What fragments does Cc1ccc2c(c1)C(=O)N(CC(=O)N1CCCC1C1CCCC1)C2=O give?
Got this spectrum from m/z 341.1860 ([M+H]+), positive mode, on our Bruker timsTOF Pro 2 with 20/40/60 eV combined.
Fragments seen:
TALL [over 30%] at m/z 174.0555 [C10H8NO2+], 341.1866 [C20H25N2O3+].
MEDIUM [5 to 30%] at m/z 81.0696 [C6H9+], 91.0544 [C7H7+], 140.1437 [C9H18N+], 147.0446 [C9H7O2+].
SHORT [up to 5%] at m/z 119.0494 [C8H7O+], 202.0500 [C11H8NO3+].
